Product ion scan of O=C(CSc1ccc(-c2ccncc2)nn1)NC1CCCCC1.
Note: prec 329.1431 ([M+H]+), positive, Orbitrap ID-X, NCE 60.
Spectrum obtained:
strong (>30%): 202.043 [C10H8N3S+]
medium (5-30%): 104.049 143.073 144.080 171.079 175.032 204.059 [C10H10N3S+] 230.038 [C11H8N3OS+]
weak (<5%): 55.054 [C4H7+] 117.057 130.065 160.021 169.063 173.030 174.037 174.066
